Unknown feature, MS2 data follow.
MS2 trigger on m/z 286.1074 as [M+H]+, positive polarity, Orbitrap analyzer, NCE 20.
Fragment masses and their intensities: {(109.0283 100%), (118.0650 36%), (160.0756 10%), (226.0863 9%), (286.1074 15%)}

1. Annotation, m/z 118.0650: C8H8N+
2. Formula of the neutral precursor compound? C16H15NO4
3. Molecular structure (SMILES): Cc1ccc(C(=O)N2CC(CC(=O)O)c3ccccc32)o1
